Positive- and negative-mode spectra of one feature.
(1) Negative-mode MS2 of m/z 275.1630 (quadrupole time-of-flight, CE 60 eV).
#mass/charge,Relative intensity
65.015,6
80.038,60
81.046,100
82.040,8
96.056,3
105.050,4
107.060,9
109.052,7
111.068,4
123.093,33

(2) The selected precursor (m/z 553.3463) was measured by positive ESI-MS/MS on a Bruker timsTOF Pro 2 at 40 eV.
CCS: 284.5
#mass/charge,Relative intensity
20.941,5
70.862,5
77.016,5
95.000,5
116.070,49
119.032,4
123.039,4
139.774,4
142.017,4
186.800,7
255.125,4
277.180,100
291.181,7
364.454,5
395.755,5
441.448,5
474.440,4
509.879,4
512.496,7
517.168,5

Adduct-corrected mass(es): 276.1703 from 275.1630 as [M-H]-, 276.1695 from 553.3463 as [2M+H]+.
Q: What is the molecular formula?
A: C13H20N6O
Q: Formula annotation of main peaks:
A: from the [M-H]- precursor, 123.093 C7H11N2-; 107.060 C6H7N2-; 82.040 C3H4N3-; 81.046 C4H5N2-; 80.038 C4H4N2-
Q: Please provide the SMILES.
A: Cc1nnc(CNC(=O)c2cc(CC(C)C)n[nH]2)n1C
Q: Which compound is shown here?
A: N-[(4,5-dimethyl-4H-1,2,4-triazol-3-yl)methyl]-3-(2-methylpropyl)-1H-pyrazole-5-carboxamide
